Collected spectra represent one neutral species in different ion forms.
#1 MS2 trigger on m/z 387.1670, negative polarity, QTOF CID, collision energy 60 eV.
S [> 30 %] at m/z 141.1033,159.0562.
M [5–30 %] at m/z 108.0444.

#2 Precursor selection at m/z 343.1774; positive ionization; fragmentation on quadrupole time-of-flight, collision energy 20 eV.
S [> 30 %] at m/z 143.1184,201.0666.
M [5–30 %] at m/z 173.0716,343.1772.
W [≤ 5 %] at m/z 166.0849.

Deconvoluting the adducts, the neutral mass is 342.1688 from 387.1670 as [M+HCOO]-, 342.1701 from 343.1774 as [M+H]+.
Neutral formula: C18H22N4O3
Which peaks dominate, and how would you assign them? from the [M+HCOO]- precursor, 159.0562 C9H7N2O-; 141.1033 C7H13N2O-; 108.0444 C6H6NO-
Structure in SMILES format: O=C(N)C1CCC(C)N(C(=O)Cn2cnc3c(C)cccc3c2=O)C1
